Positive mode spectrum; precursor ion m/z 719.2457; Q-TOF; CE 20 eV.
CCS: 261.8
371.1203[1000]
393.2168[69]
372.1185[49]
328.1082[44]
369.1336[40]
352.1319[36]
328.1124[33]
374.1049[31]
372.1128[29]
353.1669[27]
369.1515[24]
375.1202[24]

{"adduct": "[2M+Na]+", "formula": "C18H18F2N2O3"}
